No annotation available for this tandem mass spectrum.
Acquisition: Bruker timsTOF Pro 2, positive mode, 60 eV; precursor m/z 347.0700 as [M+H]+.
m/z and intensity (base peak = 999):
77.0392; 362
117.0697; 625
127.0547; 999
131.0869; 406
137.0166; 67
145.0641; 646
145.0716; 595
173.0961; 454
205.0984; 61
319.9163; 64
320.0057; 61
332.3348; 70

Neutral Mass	346.0623
Precursor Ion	C16H15N2O5S+
Fragments	77.0392 C6H5+
Diagnostic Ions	77.0392 = phenyl
Formula	C16H14N2O5S
Rdbe	11
Groups	benzene ring; furan
Smiles	c1(CS(C)(=O)=O)ccc(-c2nc(-c3ccc4c(c3)CCO4)no2)o1
Name	3-(2,3-dihydro-1-benzofuran-5-yl)-5-[5-(methanesulfonylmethyl)furan-2-yl]-1,2,4-oxadiazole
